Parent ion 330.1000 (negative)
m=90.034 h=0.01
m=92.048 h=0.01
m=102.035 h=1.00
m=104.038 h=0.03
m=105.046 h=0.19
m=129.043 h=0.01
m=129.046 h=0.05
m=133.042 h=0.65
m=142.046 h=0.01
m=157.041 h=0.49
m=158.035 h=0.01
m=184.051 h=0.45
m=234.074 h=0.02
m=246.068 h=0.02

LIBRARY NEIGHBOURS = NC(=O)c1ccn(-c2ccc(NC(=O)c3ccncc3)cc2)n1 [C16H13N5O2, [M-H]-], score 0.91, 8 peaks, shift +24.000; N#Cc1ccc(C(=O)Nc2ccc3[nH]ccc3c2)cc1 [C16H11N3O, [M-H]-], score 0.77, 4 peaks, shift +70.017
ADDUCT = [M-H]-
FORMULA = C18H13N5O2
PRECURSOR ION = C18H12N5O2-
SMILES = N#Cc1cccc(C(=O)Nc2ccc(-n3ccc(C(N)=O)n3)cc2)c1
INSTRUMENT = Bruker timsTOF Pro 2
COLLISION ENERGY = 60 eV
CCS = 185.6
